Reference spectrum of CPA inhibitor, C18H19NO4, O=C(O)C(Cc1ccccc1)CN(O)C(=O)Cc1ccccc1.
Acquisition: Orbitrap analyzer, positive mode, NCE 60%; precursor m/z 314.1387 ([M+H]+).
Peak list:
<46.0286, 3>(CH4NO+)  <91.0539, 100>(C7H7+)  <105.0696, 32>(C8H9+)  <115.0540, 7>(C9H7+)  <117.0696, 19>(C9H9+)  <132.0806, 3>(C9H10N+)  <133.0646, 13>(C9H9O+)
